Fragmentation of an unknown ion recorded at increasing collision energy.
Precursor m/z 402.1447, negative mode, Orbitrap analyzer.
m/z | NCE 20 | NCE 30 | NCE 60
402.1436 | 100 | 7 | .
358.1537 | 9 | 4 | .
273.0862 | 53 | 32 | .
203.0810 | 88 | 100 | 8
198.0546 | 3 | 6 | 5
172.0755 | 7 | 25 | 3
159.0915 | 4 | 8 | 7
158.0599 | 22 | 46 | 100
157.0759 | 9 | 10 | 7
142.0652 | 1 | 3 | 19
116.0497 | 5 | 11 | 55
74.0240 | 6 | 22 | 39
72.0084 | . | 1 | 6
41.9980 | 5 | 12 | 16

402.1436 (C23H20N3O4-) dominates at low energy and 158.0599 (C10H8NO-) at high energy.
Q: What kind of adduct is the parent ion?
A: [M-H]-
Q: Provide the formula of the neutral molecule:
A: C23H21N3O4
Q: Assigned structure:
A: [nH]1cc(CC(NC(=O)Cn2c(=O)cc(C)c3ccccc32)C(=O)O)c2ccccc12
